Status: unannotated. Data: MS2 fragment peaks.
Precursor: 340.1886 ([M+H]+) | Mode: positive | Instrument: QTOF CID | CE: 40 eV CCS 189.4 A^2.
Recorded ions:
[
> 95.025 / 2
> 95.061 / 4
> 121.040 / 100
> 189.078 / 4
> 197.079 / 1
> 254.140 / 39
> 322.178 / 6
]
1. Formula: C17H21N7O
2. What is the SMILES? O=C(Nc1cc(C2CCCC2)[nH]n1)c1ccn(CCn2cccn2)n1
